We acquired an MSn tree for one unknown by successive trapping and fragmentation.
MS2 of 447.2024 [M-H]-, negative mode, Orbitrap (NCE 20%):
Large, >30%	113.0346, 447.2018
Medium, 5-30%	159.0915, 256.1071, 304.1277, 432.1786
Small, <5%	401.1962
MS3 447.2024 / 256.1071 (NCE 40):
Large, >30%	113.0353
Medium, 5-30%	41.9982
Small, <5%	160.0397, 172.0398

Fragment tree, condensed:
C25H27N4O4-, minus C11H13NO2 gives C14H14N3O2-
FORMULA: C25H28N4O4
CLASS: Carboxylic acids and derivatives
SMILES: COc1ccc(OC)c2c1cc(C(=O)NC(C)C(=O)NCCc1c[nH]c3ccccc13)n2C
